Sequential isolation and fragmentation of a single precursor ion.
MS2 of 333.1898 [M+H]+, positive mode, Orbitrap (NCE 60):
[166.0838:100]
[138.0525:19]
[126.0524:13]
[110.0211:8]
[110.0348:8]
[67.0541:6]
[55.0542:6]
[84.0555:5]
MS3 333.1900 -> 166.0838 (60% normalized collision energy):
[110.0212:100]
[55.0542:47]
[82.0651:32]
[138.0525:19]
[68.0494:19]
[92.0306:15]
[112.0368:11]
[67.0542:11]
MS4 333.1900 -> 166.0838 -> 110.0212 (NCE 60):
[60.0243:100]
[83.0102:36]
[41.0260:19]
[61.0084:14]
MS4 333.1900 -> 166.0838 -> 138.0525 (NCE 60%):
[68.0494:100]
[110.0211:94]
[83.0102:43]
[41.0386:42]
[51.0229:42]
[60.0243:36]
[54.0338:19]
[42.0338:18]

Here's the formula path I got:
C15H24F3N4O+ -(C8H13N3O)-> C7H11F3N+ -(C4H8)-> C3H3F3N+
C15H24F3N4O+ -(C8H13N3O)-> C7H11F3N+ -(C2H4)-> C5H7F3N+
{"formula": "C15H23F3N4O", "smiles": "c1(NC(=O)C2CCCN(CC(F)(F)F)C2)cnn(C(C)(C)C)c1"}
